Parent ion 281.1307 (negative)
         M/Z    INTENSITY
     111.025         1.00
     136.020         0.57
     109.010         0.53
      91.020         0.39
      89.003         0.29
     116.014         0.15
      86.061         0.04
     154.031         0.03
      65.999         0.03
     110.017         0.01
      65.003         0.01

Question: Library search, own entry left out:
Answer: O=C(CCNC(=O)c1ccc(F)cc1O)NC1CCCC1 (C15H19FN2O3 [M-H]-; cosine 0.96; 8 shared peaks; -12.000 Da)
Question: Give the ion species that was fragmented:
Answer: [M-H]-
Question: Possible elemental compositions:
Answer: C14H19FN2O3 (0.0 ppm), C11H24Cl2N4 (+0.6 ppm), C14H19F5 (-9.6 ppm); 23 CHNOPSFCl formulas within 10 ppm
Question: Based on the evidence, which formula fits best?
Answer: C14H19FN2O3
Question: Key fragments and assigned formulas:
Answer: 154.031 C7H5FNO2-; 136.020 C7H3FNO-; 116.014 C7H2NO-; 111.025 C6H4FO-; 109.010 C6H2FO-; 91.020 C6H3O-; 89.003 C6HO-; 86.061 C4H8NO-
Question: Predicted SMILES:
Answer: CCN(CC)C(=O)CCNC(=O)c1ccc(F)cc1O
Question: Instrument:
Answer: Bruker timsTOF Pro 2
Question: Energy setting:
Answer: 60 eV
Question: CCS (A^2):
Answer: 163.7
